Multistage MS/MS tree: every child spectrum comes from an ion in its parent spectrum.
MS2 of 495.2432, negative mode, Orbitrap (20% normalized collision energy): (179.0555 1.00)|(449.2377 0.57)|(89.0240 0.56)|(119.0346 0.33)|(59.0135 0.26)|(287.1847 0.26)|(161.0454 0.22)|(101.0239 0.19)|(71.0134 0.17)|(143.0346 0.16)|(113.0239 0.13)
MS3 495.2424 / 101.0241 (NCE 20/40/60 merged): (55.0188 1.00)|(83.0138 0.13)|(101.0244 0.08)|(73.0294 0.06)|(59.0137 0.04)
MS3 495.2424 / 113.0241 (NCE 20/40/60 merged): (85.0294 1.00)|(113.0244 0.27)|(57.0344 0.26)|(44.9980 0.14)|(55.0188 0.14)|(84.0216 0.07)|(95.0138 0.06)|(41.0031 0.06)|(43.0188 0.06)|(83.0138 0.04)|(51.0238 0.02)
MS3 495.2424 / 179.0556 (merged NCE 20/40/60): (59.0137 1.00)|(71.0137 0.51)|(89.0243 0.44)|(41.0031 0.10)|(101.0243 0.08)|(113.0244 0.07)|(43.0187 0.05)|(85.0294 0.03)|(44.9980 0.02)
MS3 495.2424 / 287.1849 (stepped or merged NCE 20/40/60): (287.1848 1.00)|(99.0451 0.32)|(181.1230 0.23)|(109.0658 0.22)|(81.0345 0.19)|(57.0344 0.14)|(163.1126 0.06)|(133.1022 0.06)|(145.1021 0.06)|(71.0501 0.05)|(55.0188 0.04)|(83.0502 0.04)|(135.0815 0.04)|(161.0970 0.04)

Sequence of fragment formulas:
C22H39O12-, minus C18H34O9 gives C4H5O3-
C22H39O12-, minus C17H34O9 gives C5H5O3-
C22H39O12-, minus C16H28O6 gives C6H11O6-
C22H39O12-, minus C7H12O7 gives C15H27O5-
{"adduct": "[M+HCOO]-", "formula": "C21H38O10", "class": "Lipids and lipid-like molecules > Prenol lipids > Terpene glycosides", "np_class": "Terpenoids; Sesquiterpenoids", "smiles": "CC(C)(O)C1CCC2(CO)C(O)CCC(C)(O)C2C1OC1OC(CO)C(O)C(O)C1O", "name": "Dictamnoside D", "main_family": "Rutaceae"}
